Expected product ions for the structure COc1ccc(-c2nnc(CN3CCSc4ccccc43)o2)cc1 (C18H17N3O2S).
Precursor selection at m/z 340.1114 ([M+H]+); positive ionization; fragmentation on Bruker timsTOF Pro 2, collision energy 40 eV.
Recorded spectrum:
{"mass_to_charge": [130.066,131.073,133.065,135.045,136.022,149.029,151.045,164.054,166.051],
 "intensity": [4,3,3,30,57,4,8,100,6],
 "assignment": ["C9H8N+","C9H9N+","","","C7H6NS+","C8H7NS+","C8H9NS+","C9H10NS+",""]}
Collision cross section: 181.4
